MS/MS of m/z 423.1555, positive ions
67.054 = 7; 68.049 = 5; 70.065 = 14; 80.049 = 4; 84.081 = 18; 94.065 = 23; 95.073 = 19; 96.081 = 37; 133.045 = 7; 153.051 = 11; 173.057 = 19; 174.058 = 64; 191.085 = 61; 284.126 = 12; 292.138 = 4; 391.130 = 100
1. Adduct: [M+H]+
2. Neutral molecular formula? C18H25F3N2O4S
3. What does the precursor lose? CH4O (methanol) to 391.130
4. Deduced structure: COC1(CNC(=O)CCc2ccc(C(F)(F)F)cc2)CCN(S(C)(=O)=O)CC1
5. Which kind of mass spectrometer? Orbitrap ID-X, MSn scans merged into one pseudo-MS2
6. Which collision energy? NCE 15/20/40/60 merged
